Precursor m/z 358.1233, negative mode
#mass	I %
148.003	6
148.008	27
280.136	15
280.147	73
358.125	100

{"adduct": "[M-H]-", "formula": "C18H21N3O3S", "groups": "amide, aniline nitrogen, sulfonamide, benzene ring", "smiles": "CC(NS(C)(=O)=O)C(=O)Nc1ccc(N2CCc3ccccc32)cc1", "instrument": "Bruker timsTOF Pro 2", "collision_energy": "20 eV", "ccs": "203.7"}
